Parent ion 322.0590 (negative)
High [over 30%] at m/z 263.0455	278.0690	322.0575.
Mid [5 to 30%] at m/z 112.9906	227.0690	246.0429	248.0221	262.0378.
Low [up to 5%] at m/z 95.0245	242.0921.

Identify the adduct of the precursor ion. [M-H]-. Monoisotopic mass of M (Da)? 323.0673. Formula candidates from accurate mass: C15H15ClFN3S (+1.1 ppm), C7H19ClFN5O2S2 (+3.1 ppm), C14H14ClN3O4 (-3.1 ppm); 36 CHNOPSFCl formulas within 5 ppm. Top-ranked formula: C14H14ClN3O4. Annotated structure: COc1ccc(CNc2nc(Cl)cnc2C(=O)O)c(OC)c1. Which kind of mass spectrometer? Orbitrap ID-X. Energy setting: NCE 20.
